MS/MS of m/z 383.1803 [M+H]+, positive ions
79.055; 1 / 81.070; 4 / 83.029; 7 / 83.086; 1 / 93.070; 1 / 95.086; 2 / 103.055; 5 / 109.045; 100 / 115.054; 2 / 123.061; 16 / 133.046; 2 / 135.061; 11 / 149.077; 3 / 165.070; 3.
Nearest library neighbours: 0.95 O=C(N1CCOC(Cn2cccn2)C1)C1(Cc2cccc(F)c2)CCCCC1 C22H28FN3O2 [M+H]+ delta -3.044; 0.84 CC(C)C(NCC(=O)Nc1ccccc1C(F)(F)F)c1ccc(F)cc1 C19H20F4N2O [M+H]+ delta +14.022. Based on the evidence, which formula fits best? C19H27FN2O3S. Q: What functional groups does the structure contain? amide; sulfonamide; benzene ring; pyrrolidine; aryl fluoride. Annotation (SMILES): CS(=O)(=O)NC1CCN(C(=O)C2(Cc3cccc(F)c3)CCCCC2)C1. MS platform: Bruker timsTOF Pro 2. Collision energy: 60 eV. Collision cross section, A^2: 181.9.
